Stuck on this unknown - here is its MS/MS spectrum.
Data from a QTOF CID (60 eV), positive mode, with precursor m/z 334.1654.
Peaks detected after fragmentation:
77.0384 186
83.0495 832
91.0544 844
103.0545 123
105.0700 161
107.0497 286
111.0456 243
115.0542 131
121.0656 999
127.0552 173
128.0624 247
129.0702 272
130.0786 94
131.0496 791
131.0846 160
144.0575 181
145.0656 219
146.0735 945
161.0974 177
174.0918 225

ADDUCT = [M+H]+
FORMULA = C18H23NO5
SMILES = COc1ccc(C2CCCN2C(=O)C2=CC(O)C(O)C(O)C2)cc1
